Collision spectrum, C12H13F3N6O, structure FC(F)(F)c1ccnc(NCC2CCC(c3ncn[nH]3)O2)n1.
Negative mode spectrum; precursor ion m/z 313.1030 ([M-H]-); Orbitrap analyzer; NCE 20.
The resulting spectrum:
108.056 / 26
162.028 / 8
204.038 / 11
295.092 / 9
313.103 / 100
